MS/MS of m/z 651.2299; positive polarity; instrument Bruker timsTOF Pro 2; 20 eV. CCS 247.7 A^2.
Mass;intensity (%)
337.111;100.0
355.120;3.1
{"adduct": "[2M+Na]+", "formula": "C16H18N4OS", "precursor_ion": "C32H36N8NaO2S2+", "rdbe": "10"}
